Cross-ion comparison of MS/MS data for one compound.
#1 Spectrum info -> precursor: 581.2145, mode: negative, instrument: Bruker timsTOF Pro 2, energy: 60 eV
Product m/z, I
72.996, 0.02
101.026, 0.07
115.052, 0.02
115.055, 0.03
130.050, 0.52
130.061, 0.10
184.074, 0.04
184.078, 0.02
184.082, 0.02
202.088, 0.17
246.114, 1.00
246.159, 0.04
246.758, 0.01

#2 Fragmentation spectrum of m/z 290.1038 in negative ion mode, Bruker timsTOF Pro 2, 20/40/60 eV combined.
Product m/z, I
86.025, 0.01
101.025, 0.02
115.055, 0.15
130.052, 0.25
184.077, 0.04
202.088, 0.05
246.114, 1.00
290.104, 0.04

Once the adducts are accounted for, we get 291.1109 from 581.2145 as [2M-H]-; 291.1111 from 290.1038 as [M-H]-.
- What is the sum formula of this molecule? C15H17NO5
- Fragmentation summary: from the [2M-H]- precursor, 246.114 C14H16NO3-, 184.074 C9H12O4-, 130.050 C5H8NO3-, 115.055 C9H7-, 101.026 C4H5O3-
- Identify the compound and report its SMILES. OC(=O)C1CC(NC(=O)C2COCCO2)c2ccccc21
